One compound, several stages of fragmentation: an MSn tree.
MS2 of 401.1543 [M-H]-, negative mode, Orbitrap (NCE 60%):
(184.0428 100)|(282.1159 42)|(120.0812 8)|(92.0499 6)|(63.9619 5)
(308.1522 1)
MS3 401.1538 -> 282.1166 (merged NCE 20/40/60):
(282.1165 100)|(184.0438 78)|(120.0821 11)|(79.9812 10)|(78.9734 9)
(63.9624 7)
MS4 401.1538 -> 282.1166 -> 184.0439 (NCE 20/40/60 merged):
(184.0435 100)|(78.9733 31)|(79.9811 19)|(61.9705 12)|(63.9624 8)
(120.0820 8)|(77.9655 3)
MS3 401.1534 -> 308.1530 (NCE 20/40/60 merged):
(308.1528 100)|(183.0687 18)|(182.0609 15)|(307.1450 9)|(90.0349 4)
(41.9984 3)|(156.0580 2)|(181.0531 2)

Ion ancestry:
C21H25N2O4S- -(C7H5NO)-> C14H20NO3S- -(C6H10O)-> C8H10NO2S-
Q: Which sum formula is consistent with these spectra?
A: C21H26N2O4S
Q: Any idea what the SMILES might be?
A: C1CCC(NS(=O)(=O)c2cc(C)ccc2C)CC1OC(=O)Nc1ccccc1
